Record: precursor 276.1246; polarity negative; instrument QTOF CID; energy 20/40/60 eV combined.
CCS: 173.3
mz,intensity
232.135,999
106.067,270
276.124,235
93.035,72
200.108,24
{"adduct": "[M-H]-", "formula": "C15H19NO4", "fragments": "232.135 C14H18NO2-, 106.067 C7H8N-, 93.035 C6H5O-", "smiles": "c1(NC(=O)CC2(OC)CCC2)ccc(C(=O)O)c(C)c1"}
